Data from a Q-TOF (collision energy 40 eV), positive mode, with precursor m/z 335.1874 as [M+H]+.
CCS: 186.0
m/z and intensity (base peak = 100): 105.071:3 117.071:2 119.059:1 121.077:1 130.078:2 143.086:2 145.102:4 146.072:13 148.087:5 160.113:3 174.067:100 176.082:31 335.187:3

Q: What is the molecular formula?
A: C20H22N4O
Q: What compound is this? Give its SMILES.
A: Cc1ccccc1C1CCN(C(=O)c2cnc3c(c2)c(C)nn3C)C1
